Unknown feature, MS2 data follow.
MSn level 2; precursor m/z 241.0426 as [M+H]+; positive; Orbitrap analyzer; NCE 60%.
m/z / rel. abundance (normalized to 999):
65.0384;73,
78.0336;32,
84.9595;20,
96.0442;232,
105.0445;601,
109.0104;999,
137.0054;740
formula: C13H8N2OS
smiles: O=c1nc(-c2ccccn2)sc2ccccc12
